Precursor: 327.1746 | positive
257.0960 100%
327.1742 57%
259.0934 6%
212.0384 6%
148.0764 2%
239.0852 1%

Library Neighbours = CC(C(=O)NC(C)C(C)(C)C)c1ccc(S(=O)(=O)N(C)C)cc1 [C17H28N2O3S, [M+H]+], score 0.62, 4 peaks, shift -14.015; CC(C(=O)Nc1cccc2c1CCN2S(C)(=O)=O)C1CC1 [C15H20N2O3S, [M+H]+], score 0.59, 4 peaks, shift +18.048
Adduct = [M+H]+
Neutral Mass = 326.1664
Candidate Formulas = C11H21F3N6O2 (-1.5 ppm), C16H26N2O3S (+2.8 ppm), C10H27N6O2PS (+6.0 ppm); 37 CHNOPSFCl formulas within 10 ppm
Formula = C16H26N2O3S
Fragments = 257.0960 C11H17N2O3S+; 212.0384 C9H10NO3S+
Smiles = O=S(=O)(c1ccc(C(=O)N(CC)C(C)C(C)C)cc1)N(C)C
Instrument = Bruker timsTOF Pro 2
Collision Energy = 20 eV
Ccs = 178.1
